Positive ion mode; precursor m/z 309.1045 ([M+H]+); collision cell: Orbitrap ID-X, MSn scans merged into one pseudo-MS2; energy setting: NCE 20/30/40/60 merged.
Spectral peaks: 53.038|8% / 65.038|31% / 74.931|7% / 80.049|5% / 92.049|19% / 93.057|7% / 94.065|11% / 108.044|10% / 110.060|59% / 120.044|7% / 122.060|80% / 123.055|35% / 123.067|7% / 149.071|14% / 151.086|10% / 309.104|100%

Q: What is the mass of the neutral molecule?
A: 308.0972
Q: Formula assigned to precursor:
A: C15H15F2N2O3+
Q: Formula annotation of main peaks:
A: 123.055 C6H7N2O+; 122.060 C7H8NO+; 110.060 C6H8NO+
Q: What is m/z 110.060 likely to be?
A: C6H8NO+
Q: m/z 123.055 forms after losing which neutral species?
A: C9H8F2O2
Q: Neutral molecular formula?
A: C15H14F2N2O3
Q: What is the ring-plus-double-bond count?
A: 9
Q: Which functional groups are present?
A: amide, methoxy, benzene ring, pyridine, aryl fluoride
Q: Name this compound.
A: 2-(3,4-DIFLUOROPHENOXY)-N-[(2-METHOXYPYRIDIN-3-YL)METHYL]ACETAMIDE
Q: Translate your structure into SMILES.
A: COc1ncccc1CNC(=O)COc1ccc(F)c(F)c1
